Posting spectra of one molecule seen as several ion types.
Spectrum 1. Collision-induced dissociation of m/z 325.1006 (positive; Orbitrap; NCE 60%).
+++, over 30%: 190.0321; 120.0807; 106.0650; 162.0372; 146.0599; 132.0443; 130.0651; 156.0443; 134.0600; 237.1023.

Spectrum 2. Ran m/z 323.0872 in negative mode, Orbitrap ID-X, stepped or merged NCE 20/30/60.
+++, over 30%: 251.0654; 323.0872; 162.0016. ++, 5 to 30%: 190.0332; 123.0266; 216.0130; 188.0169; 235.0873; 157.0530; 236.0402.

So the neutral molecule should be 324.0933 from 325.1006 as [M+H]+; 324.0945 from 323.0872 as [M-H]-.
1. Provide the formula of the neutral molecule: C18H16N2O2S
2. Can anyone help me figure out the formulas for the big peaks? from the [M+H]+ precursor, 190.0321 C10H8NOS+; 162.0372 C9H8NS+; 146.0599 C9H8NO+; 120.0807 C8H10N+; 106.0650 C7H8N+
3. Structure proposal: Cc1ccc(N2C(=O)CCSC23C(=O)Nc2ccccc23)cc1
